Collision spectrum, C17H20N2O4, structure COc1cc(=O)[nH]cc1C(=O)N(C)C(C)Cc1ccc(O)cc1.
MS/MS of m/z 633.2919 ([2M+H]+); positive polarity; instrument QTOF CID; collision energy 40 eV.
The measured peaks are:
135.080 21
166.122 5
183.075 10
317.150 100
Collision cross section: 233.8
